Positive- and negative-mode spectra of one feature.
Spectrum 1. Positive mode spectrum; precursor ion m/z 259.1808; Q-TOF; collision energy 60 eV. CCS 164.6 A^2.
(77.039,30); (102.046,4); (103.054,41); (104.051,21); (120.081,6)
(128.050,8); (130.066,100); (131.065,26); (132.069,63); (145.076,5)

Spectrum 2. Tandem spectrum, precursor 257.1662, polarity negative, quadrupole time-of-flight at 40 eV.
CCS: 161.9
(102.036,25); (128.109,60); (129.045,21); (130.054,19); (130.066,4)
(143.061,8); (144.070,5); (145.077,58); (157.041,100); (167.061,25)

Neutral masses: 258.1735 from 259.1808 as [M+H]+, 258.1735 from 257.1662 as [M-H]-.
FORMULA: C16H22N2O
FRAGMENTS: from the [M+H]+ precursor, 145.076 C9H9N2+; 132.069 C8H8N2+; 130.066 C9H8N+; 128.050 C9H6N+; 77.039 C6H5+
SMILES: CCC(CC)CC(=O)Nc1c(C)[nH]c2ccccc12
NAME: 3-ethyl-N-(2-methyl-1H-indol-3-yl)pentanamide
